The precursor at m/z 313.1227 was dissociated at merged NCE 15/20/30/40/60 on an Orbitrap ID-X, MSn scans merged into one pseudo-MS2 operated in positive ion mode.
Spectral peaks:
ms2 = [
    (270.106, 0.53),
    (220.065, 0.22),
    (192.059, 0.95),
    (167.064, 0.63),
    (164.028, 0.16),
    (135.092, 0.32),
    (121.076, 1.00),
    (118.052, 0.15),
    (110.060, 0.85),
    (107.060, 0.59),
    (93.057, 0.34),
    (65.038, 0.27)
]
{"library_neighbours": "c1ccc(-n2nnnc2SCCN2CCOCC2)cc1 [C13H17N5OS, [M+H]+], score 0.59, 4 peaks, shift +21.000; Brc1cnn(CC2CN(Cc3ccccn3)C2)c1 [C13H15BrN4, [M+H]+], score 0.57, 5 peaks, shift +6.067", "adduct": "[M+H]+", "formula": "C15H16N6S", "precursor_ion": "C15H17N6S+", "smiles": "c1ccc(-n2nnnc2SCCNCc2ccccn2)cc1"}
